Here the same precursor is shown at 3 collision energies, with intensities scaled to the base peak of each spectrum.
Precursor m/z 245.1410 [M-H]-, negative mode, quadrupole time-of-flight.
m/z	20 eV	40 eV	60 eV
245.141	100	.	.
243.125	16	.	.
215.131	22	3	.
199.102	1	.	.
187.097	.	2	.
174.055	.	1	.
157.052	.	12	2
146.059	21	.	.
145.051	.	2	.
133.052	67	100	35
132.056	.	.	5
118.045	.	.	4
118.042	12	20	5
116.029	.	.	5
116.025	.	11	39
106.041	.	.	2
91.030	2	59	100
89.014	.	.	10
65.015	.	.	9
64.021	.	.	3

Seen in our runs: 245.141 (C13H17N4O-) tops the low-energy scan, 91.030 (C5H3N2-) tops the high-energy scan.
Question: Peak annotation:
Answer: 215.131 C12H15N4-; 157.052 C8H5N4-; 133.052 C6H5N4-; 118.042 C6H4N3-; 116.025 C6H2N3-; 91.030 C5H3N2-; 89.014 C5HN2-
Question: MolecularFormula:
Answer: C13H18N4O
Question: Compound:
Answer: 2-amino-6-[(1-cyclobutyl-3-hydroxypropan-2-yl)amino]pyridine-3-carbonitrile
Question: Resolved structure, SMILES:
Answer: N#Cc1ccc(NC(CO)CC2CCC2)nc1N
